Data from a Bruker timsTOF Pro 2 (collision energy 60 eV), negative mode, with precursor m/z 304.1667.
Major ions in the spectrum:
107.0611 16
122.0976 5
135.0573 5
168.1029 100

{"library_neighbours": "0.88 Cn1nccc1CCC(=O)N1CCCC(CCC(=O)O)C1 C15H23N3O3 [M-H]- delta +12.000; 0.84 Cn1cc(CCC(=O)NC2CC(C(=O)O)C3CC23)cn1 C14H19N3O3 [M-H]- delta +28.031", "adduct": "[M-H]-", "formula": "C16H23N3O3", "smiles": "Cc1cc(C)n(CC(=O)N2C(C(=O)O)CC3CCCCC32)n1"}
